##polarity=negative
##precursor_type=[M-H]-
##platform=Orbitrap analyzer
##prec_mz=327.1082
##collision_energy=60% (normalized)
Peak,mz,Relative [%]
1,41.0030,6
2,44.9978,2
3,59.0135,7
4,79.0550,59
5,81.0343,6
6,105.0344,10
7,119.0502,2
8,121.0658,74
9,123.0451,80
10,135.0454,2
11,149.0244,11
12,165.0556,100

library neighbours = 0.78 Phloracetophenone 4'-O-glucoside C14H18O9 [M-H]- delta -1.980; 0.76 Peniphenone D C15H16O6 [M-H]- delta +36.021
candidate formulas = C15H20O8 (-1.0 ppm), C18H23Cl2F (-1.9 ppm), C12H12N10O2 (+3.1 ppm), C19H18ClFN2 (+3.7 ppm), C14H18F2N4OS (-4.5 ppm); 32 CHNOPSFCl formulas within 5 ppm
formula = C15H20O8
fragments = 165.0556 C9H9O3-, 149.0244 C8H5O3-, 123.0451 C7H7O2-, 121.0658 C8H9O-, 105.0344 C7H5O-, 81.0343 C5H5O-, 79.0550 C6H7-, 59.0135 C2H3O2-
diagnostic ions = 59.0135 = acetate or sugar cross-ring ion
groups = ketone, phenol, alcohol, glycoside, benzene ring
smiles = CC(=O)c1c(C)cc(OC2OC(CO)C(O)C(O)C2O)cc1O
